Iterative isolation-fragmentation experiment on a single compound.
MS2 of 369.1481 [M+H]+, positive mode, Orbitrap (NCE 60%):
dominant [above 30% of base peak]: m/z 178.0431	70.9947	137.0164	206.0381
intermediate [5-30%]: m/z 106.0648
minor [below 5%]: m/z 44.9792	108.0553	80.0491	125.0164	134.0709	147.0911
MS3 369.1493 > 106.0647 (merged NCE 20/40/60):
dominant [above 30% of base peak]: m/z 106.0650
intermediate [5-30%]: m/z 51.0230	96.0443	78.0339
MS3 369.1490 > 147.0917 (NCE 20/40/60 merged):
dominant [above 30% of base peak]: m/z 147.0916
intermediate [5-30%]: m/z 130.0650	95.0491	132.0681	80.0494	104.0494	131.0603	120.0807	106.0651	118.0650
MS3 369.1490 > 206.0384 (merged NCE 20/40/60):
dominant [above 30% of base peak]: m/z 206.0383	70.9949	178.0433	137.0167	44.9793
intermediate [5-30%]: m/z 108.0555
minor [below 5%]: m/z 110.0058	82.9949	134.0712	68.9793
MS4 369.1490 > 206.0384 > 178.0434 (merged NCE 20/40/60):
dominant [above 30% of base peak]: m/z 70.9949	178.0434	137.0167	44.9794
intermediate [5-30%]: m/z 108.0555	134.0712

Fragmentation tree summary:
C18H21N6OS+ -(C11H13N5OS)-> C7H8N+
C18H21N6OS+ -(C9H10N4OS)-> C9H11N2+
C18H21N6OS+ -(C9H13N3)-> C9H8N3OS+ -(CO)-> C8H8N3S+
Top-ranked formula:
C18H20N6OS
Q: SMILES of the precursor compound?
Cc1nc(-c2cnn(C)c2)sc1C(=O)N1CCNCC1c1cccnc1
Known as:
1-[4-methyl-2-(1-methyl-1H-pyrazol-4-yl)-1,3-thiazole-5-carbonyl]-2-(pyridin-3-yl)piperazine
